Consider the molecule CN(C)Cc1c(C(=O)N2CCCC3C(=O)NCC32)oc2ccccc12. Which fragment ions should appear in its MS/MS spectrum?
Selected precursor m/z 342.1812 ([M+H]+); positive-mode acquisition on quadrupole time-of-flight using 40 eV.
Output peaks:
103.0547 25
109.0764 72
124.0764 31
131.0496 212
137.0715 999
159.0448 737
165.0665 58
226.1236 26
297.1239 167
CCS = 185.6
